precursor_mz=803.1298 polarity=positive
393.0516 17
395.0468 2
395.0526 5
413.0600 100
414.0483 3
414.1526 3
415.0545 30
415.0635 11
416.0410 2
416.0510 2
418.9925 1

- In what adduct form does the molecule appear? [2M+Na]+
- Which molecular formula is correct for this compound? C18H13ClF2N4O2
- Annotated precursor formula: C36H26Cl2F4N8NaO4+
- Instrument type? Bruker timsTOF Pro 2
- Energy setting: 40 eV
- Collision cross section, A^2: 264.6
